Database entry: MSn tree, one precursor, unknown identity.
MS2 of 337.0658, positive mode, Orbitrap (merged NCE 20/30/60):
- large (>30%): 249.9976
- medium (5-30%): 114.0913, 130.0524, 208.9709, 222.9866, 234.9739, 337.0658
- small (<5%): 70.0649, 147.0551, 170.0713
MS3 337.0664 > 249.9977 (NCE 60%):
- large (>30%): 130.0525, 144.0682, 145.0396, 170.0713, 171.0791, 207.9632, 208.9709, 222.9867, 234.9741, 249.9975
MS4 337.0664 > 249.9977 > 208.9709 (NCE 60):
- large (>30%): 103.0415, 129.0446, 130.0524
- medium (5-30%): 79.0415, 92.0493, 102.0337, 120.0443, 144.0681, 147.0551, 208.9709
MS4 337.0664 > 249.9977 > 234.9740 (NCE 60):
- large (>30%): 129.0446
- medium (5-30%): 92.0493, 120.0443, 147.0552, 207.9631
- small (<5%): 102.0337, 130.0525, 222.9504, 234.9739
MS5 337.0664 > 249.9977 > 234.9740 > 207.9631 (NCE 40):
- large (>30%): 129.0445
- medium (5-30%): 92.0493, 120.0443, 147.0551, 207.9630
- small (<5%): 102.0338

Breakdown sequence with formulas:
C14H18BrN4O+ -(C4H9NO)-> C10H9BrN3+ -(C2H3N)-> C8H6BrN2+
C14H18BrN4O+ -(C4H9NO)-> C10H9BrN3+ -(CH3)-> C9H6BrN3+ -(CHN)-> C8H5BrN2+
Give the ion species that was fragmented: [M+H]+. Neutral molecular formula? C14H17BrN4O. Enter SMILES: Brc1cnc(NCCN2CCOCC2)c2ncccc12.
